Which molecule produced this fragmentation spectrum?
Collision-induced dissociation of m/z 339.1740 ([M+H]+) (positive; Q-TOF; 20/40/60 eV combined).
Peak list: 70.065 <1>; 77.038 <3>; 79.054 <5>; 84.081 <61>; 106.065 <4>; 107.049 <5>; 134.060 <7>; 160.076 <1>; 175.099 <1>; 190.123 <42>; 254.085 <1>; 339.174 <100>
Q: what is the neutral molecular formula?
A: C17H26N2O3S
Q: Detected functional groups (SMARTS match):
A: amide; sulfonamide; benzene ring; piperidine
Q: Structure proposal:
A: Cc1ccc(NC(=O)C(C)(C)C)cc1S(=O)(=O)N1CCCCC1
